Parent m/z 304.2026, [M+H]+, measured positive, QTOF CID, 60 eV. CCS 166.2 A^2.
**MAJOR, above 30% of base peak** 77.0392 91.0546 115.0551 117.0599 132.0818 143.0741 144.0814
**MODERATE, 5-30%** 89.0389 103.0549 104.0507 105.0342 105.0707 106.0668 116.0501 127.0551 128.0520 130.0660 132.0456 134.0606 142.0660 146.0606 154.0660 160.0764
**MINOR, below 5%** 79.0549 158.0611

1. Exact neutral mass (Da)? 303.1947
2. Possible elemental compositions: C17H25N3O2 (+2.1 ppm), C10H22FN9O (+7.2 ppm), C14H29N3O2S (-9.0 ppm); 10 CHNOPSFCl formulas within 10 ppm
3. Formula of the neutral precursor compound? C17H25N3O2
4. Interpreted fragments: 117.0599 C8H7N+, 115.0551 C9H7+, 77.0392 C6H5+
5. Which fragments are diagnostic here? 105.0342 = benzoyl; 77.0392 = phenyl
6. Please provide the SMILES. CNC1CCCN(C(=O)c2ccccc2N2CCOCC2)C1
